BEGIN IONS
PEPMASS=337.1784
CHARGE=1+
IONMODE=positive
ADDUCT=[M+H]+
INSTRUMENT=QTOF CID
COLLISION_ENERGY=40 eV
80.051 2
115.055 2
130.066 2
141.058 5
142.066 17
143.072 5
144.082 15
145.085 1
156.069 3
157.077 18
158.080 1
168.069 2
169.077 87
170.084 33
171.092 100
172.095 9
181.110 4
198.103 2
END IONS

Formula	C18H20N6O
Smiles	COC1CN(Cc2ccc(-c3ccccn3)nc2)CC1c1c[nH]nn1
